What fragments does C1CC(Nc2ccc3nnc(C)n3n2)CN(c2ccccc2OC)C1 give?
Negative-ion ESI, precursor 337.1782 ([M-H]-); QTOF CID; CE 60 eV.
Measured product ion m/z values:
mz,intensity,formula
133.0522,100,C6H5N4-
148.0633,43,C6H6N5-
106.0419,13,
91.0311,5,
105.0334,4,C7H5O-
117.0451,4,
145.0641,4,C10H9O-
CCS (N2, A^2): 185.3
